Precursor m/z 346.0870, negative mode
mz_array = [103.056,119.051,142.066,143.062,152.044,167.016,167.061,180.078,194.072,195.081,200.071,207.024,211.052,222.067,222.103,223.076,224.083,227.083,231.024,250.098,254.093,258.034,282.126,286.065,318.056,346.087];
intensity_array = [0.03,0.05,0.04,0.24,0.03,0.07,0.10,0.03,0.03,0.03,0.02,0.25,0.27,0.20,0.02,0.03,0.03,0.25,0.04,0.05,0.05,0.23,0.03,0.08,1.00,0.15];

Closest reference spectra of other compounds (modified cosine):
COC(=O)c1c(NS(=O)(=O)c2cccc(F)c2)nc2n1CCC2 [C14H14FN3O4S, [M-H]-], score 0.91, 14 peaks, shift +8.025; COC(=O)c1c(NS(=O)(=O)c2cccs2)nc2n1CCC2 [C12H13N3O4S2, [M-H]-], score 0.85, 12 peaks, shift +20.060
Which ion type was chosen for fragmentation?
[M-H]-
Formula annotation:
C16H17N3O4S
Fragment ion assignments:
318.056 C14H12N3O4S-; 286.065 C14H12N3O2S-; 258.034 C12H8N3O2S-
Structure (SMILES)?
C=Cc1ccc(S(=O)(=O)Nc2nc3n(c2C(=O)OC)CCC3)cc1
Instrument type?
Bruker timsTOF Pro 2
Collision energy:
40 eV
Collision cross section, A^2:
185.8
